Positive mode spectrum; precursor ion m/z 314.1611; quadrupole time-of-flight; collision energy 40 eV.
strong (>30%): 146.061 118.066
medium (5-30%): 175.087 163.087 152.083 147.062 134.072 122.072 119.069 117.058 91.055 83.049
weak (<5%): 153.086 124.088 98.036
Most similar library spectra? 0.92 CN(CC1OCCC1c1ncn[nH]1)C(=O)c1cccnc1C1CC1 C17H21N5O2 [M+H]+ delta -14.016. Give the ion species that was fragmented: [M+H]+. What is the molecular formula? C16H19N5O2. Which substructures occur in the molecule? amide; pyridine. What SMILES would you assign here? c1ccc(C(=O)NCC2CCOC2c2ncn[nH]2)c(C2CC2)n1. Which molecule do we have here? 2-cyclopropyl-N-{[(2S,3S)-2-(1H-1,2,4-triazol-5-yl)oxolan-3-yl]methyl}pyridine-3-carboxamide.
